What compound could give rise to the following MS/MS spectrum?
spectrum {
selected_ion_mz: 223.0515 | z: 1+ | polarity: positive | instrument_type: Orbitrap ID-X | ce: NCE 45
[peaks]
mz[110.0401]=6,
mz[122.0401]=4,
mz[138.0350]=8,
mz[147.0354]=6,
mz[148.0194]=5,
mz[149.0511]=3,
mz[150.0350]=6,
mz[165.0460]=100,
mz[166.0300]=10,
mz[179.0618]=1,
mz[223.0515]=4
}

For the [M+H]+ case the neutral comes to 223.0515 - 1.0073 = 222.0442 Da.
My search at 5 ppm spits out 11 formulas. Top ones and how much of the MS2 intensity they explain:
C10H7FN2O3 +0.7 ppm, 100%
C7H12Cl2N4 +1.4 ppm, 0%
C11H11O3P -1.6 ppm, 1%
C8H9F3N2S +1.7 ppm, 6%
C7H8F2N2O4 -4.5 ppm, 4%
Alternative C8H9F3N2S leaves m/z 165.0460 unexplained; C10H7FN2O3 annotates it as C8H6FN2O+.
We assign C10H7FN2O3, which fits the MS/MS peaks best (+0.7 ppm; RDBE = 8).
Reading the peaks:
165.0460 C8H6FN2O+, loss of C2H2O2
148.0194 C8H3FNO+, loss of C2H5NO2
147.0354 C8H4FN2+, loss of C2H4O3
Substructures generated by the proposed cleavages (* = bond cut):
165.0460 *n1cnc2ccc(F)cc2c1=O
Identification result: 2-(6-fluoro-4-oxo-3,4-dihydroquinazolin-3-yl)acetic acid (C10H7FN2O3) with SMILES O=C(O)Cn1cnc2ccc(F)cc2c1=O.
